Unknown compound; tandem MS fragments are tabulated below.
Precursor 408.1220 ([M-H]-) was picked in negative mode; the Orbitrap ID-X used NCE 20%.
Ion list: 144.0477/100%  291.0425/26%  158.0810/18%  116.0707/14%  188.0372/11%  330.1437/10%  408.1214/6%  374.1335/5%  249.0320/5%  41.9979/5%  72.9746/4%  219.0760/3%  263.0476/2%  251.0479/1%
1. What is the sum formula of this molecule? C18H23N3O6S
2. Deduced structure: COc1cc2[nH]c(CSCC(=O)NC(C(=O)O)C(C)C)nc(=O)c2cc1OC
